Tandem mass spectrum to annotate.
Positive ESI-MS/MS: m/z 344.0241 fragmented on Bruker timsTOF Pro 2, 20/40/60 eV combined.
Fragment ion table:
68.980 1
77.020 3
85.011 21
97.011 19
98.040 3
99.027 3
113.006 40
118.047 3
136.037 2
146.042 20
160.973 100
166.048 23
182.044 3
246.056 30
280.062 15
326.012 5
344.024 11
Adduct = [M+H]+
Formula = C11H12F3NO4S2
Smiles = Cc1ccc(S(=O)(=O)N2CCC(C(=O)O)(C(F)(F)F)C2)s1
Name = 1-[(5-methylthiophen-2-yl)sulfonyl]-3-(trifluoromethyl)pyrrolidine-3-carboxylic acid
